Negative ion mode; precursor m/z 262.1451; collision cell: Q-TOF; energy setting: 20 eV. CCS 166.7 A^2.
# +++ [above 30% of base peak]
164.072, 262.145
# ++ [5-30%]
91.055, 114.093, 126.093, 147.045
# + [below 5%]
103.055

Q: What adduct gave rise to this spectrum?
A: [M-H]-
Q: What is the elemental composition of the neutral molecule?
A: C15H21NO3
Q: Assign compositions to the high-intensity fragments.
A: 164.072 C9H10NO2-; 147.045 C9H7O2-; 126.093 C7H12NO-; 114.093 C6H12NO-; 91.055 C7H7-
Q: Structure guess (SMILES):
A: CC(C)CCC(=O)NC(Cc1ccccc1)C(=O)O
